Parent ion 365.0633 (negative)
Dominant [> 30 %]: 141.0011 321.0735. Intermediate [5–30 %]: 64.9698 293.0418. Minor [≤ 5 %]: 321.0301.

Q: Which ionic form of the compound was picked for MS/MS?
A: [M-H]-
Q: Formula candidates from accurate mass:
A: C16H18N2O4S2 (-0.6 ppm), C15H18Cl2F2N2O2 (-2.1 ppm), C10H24Cl2N4O2S2 (-3.3 ppm); 77 CHNOPSFCl formulas within 5 ppm
Q: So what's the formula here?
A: C16H18N2O4S2
Q: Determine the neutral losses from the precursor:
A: CO2 (carbon dioxide) to 321.0735
Q: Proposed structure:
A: O=C(O)C(c1ccsc1)N1CCN(S(=O)(=O)c2ccccc2)CC1
Q: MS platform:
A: Orbitrap ID-X
Q: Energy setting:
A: 20% (normalized)
